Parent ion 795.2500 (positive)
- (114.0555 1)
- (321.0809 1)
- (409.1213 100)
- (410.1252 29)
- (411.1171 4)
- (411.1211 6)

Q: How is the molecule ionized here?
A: [2M+Na]+
Q: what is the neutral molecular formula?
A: C20H22N2O4S
Q: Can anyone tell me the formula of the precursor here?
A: C40H44N4NaO8S2+
Q: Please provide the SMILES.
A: O=C(Nc1ccc2c(c1)COC2)c1cccc(S(=O)(=O)NC2CCCC2)c1
Q: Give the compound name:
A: 3-(cyclopentylsulfamoyl)-N-(1,3-dihydro-2-benzofuran-5-yl)benzamide
Q: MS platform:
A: Bruker timsTOF Pro 2
Q: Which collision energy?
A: stepped 20/40/60 eV
Q: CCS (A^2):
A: 270.2
